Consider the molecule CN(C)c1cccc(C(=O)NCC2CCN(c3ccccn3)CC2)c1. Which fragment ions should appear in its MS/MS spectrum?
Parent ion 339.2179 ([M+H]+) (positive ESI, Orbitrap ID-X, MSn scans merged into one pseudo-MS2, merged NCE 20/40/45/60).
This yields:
dominant (above 30% of base peak): [120.081 [C8H10N+],138.091,148.076 [C9H10NO+],339.218 [C20H27N4O+]]
intermediate (5-30%): [42.034 [C2H4N+],65.039 [C5H5+],77.039 [C6H5+],78.046 [C6H6+],79.054 [C6H7+],91.054 [C7H7+],95.049 [C6H7O+],104.049 [C7H6N+],105.057 [C7H7N+],122.060 [C7H8NO+],123.068 [C7H9NO+],175.123 [C11H15N2+]]
